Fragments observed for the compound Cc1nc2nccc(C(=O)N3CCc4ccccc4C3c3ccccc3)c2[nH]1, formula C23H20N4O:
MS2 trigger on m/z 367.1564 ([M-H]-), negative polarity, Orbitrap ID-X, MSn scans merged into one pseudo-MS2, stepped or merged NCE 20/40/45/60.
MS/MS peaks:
41.9983 20 CNO-
116.0255 52 C6H2N3-
131.0489 197 C7H5N3-
132.0567 999 C7H6N3-
157.0519 86 C8H5N4-
174.0672 52 C9H8N3O-
175.0624 86 C8H7N4O-
349.1457 60 C23H17N4-
367.1565 223 C23H19N4O-
